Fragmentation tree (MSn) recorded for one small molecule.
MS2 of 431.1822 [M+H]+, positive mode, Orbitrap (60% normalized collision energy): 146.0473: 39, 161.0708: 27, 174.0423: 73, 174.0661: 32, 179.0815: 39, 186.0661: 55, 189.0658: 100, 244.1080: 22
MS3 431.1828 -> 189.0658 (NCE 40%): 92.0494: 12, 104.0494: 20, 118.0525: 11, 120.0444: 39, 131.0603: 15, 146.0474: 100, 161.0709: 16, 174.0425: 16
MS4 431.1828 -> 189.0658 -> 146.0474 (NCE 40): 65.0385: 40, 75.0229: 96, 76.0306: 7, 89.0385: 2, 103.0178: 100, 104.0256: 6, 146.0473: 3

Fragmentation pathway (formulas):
C23H23N6O3+ -(C13H14N4O)-> C10H9N2O2+ -(C2H3O)-> C8H6N2O+
Q: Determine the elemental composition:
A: C23H22N6O3
Q: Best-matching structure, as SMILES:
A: COc1c2ccc(C(=O)N3CC(Cn4nc(-c5cccnc5)ccc4=O)C3)cc2nn1C
